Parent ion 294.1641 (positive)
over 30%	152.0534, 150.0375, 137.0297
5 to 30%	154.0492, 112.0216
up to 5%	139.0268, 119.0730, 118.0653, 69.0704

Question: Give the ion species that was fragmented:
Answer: [M+H]+
Question: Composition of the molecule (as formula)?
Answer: C15H23N3OS
Question: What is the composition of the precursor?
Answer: C15H24N3OS+
Question: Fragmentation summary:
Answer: 152.0534 C8H10NS+; 150.0375 C8H8NS+; 137.0297 C7H7NS+
Question: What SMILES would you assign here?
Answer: Cc1csc(C(NC(=O)N(C)CC2CCC2)C2CC2)n1
Question: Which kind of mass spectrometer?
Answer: Bruker timsTOF Pro 2
Question: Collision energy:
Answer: 40 eV
Question: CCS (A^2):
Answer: 169.8
